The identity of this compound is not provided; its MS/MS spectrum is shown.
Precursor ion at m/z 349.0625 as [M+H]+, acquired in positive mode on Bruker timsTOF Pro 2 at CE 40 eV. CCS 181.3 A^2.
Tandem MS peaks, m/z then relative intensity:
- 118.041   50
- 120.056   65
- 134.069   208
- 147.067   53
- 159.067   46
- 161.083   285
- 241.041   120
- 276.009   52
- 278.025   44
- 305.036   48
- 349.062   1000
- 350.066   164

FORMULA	C16H14Cl2N4O
SMILES	Clc1ccc(C2CN(c3ncnc4[nH]ccc34)CCO2)cc1Cl
